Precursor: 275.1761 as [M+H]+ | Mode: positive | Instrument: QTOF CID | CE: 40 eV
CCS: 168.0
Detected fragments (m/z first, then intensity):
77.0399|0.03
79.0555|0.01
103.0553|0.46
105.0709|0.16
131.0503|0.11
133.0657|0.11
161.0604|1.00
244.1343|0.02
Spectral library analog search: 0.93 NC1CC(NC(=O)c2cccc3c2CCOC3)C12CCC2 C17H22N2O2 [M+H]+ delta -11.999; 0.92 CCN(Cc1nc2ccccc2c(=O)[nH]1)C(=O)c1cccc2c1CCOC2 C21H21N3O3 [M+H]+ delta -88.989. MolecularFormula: C16H22N2O2. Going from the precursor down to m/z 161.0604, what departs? C6H14N2. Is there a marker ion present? 77.0399 = phenyl. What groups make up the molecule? amide, secondary amine, benzene ring, piperidine. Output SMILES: CNC1CCCN(C(=O)c2cccc3c2CCOC3)C1.
